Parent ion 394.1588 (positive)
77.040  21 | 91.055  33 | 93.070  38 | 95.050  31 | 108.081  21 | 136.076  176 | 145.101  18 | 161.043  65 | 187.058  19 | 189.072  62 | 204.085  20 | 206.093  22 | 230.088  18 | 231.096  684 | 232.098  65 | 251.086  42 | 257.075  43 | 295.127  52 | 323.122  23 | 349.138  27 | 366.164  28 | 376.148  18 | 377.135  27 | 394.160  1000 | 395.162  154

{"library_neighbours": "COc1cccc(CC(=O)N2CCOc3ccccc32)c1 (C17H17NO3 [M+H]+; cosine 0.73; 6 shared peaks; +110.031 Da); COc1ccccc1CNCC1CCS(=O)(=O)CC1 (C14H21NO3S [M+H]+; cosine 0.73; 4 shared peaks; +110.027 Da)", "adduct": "[M+H]+", "formula": "C22H23N3O2S", "fragments": "295.127 C18H19N2S+, 257.075 C14H13N2OS+, 231.096 C13H15N2S+, 136.076 C8H10NO+, 95.050 C6H7O+, 93.070 C7H9+, 91.055 C7H7+", "smiles": "Cc1sc(NC(=O)C23CC4CC(C(=O)N2)C3C4)nc1-c1ccc2c(c1)CCC2", "instrument": "Bruker timsTOF Pro 2", "collision_energy": "20/40/60 eV combined", "ccs": "206.5"}
